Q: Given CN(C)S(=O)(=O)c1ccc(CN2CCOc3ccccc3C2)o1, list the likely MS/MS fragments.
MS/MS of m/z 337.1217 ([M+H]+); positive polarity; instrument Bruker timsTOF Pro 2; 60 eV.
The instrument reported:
large (30-100%): 124.0761	125.0059. medium (5-30%): 72.0444	79.0181	80.0495	81.0574	94.0653	96.0809	97.0108	127.0017. small (0-5%): 68.0495	79.0540.
CCS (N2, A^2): 177.2
